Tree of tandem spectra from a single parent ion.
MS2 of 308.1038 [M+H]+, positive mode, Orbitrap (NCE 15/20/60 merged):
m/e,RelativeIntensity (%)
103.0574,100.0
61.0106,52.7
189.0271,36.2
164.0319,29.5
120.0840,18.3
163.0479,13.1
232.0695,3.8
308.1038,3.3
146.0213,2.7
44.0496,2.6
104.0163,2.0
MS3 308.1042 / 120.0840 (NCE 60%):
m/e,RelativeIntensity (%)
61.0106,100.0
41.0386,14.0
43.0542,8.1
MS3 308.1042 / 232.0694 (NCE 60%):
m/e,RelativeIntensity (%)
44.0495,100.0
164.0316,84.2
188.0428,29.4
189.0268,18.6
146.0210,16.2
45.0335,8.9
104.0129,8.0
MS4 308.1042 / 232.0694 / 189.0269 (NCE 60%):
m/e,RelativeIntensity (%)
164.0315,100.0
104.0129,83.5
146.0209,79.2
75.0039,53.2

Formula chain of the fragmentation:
C12H17F3N3OS+, minus C7H3F3N2O gives C5H14NS+
C12H17F3N3OS+, minus C3H8S gives C9H9F3N3O+, minus C2H5N gives C7H4F3N2O+
Q: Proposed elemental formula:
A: C12H16F3N3OS
Q: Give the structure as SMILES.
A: CC(C)SCCNC(=O)Nc1cc(C(F)(F)F)ccn1
Q: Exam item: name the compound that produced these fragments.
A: 3-[2-(propan-2-ylsulfanyl)ethyl]-1-[4-(trifluoromethyl)pyridin-2-yl]urea
